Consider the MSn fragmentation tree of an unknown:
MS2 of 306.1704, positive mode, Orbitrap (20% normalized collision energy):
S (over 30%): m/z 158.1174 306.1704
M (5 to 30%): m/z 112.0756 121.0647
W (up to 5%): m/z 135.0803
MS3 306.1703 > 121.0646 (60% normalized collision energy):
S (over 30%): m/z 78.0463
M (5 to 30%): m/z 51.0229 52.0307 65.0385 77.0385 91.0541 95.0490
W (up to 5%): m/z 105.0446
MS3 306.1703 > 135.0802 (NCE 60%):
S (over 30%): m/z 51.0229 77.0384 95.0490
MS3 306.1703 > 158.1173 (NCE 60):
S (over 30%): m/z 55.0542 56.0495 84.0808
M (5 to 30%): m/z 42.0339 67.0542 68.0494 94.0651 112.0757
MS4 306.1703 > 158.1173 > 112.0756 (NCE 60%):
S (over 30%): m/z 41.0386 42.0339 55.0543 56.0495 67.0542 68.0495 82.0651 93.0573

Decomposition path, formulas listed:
C17H24NO4+ -(C9H15NO3)-> C8H9O+
C17H24NO4+ -(C9H8O2)-> C8H16NO2+ -(C2H6O)-> C6H10NO+
Adduct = [M+H]+
Formula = C17H23NO4
Smiles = CCOC(=O)C1CCN(C(=O)Cc2ccc(OC)cc2)CC1
